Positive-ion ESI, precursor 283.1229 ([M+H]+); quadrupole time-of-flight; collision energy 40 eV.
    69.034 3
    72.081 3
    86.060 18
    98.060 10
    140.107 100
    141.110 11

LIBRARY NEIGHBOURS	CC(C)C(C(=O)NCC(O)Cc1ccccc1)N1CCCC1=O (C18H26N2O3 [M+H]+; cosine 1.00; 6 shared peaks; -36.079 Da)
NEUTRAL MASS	282.1150
FORMULA	C12H18N4O2S
FRAGMENTS	140.107 C8H14NO+; 98.060 C5H8NO+; 86.060 C4H8NO+; 72.081 C4H10N+; 69.034 C4H5O+
SMILES	Cc1nsc(NC(=O)C(C(C)C)N2CCCC2=O)n1
